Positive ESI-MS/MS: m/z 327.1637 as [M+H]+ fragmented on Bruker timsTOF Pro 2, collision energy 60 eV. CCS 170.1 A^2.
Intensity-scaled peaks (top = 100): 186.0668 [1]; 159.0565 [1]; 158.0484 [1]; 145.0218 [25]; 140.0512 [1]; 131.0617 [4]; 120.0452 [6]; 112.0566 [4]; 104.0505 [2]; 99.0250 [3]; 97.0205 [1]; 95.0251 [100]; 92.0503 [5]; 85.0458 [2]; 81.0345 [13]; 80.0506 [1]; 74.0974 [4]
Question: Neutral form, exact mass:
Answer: 326.1554
Question: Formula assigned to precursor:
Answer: C15H21F2N4O2+
Question: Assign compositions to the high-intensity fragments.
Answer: 145.0218 C5H3F2N2O+; 74.0974 C4H12N+
Question: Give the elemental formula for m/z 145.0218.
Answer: C5H3F2N2O+
Question: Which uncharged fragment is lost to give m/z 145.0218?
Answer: C10H18N2O
Question: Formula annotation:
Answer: C15H20F2N4O2
Question: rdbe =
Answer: 7
Question: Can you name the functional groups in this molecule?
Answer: amide, tertiary amine, furan, pyrazole
Question: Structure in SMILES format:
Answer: CCN(CC)C(CNC(=O)c1ccnn1C(F)F)c1ccco1
